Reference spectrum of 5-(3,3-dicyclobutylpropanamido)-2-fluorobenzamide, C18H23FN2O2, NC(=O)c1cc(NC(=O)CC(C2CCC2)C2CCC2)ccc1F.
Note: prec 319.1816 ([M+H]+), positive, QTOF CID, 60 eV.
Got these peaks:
#1 67.054 <400>
#2 77.039 <304>
#3 79.054 <831>
#4 81.070 <1000>
#5 83.029 <433>
#6 93.014 <366>
#7 105.045 <660>
#8 108.025 <218>
#9 110.040 <554>
#10 112.056 <280>
#11 121.009 <465>
#12 133.040 <400>
